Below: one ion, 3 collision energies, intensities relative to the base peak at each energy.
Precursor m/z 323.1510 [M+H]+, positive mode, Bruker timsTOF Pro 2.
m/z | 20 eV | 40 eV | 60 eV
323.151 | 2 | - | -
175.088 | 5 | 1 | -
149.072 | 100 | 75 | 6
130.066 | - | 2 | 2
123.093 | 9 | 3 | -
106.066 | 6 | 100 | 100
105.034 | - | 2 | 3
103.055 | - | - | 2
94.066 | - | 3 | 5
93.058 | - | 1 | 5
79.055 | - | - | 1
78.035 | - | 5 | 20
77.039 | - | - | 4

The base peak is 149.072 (C8H9N2O+) when the collision energy is low and 106.066 (C7H8N+) when it is high.
Fragments: 149.072 C8H9N2O+, 106.066 C7H8N+, 78.035 C5H4N+
Formula: C18H18N4O2
Smiles: O=C(NCCc1ccccn1)NCc1cc(-c2ccccc2)on1
